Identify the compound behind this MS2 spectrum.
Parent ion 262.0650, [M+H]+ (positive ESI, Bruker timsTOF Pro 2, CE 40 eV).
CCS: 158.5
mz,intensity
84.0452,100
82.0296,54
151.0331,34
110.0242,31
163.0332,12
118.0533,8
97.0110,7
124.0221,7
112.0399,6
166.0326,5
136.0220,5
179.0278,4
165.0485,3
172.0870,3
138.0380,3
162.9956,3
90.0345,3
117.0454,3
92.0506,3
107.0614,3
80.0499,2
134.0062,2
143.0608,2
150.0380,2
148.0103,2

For [M+H]+ the neutral molecule weighs 262.0650 - 1.0073 = 261.0577.
10 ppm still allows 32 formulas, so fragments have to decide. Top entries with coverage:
C12H11N3O2S +2.0 ppm, 97%
C9H12FN3O3S -2.4 ppm, 97%
C11H13ClFNO3 +3.5 ppm, 83%
C10H13FNO4P +4.2 ppm, 84%
C10H16NO3PS -4.3 ppm, 74%
Candidate C12H11N3O2S preferred (+2.0 ppm, RDBE 9); candidates such as C9H12FN3O3S achieve the same coverage only with more heteroatom kinds.
Explained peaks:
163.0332 C8H7N2S+, loss of C4H5NO2
151.0331 C7H7N2S+, loss of C5H5NO2
124.0221 C6H6NS+, loss of C6H6N2O2
112.0399 C5H6NO2+, loss of C7H6N2S
110.0242 C5H4NO2+, loss of C7H8N2S
84.0452 C4H6NO+, loss of C8H6N2OS
82.0296 C4H4NO+, loss of C8H8N2OS
Matched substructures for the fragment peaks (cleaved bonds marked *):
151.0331 *Nc1sc(C)c(C)c1C#N
124.0221 *Nc1sc(C)c(C)c1*
112.0399 *C(=O)c1cc(C)no1
110.0242 *C(=O)c1cc(C)no1
In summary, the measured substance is Cc1cc(C(=O)Nc2sc(C)c(C)c2C#N)on1, of composition C12H11N3O2S.
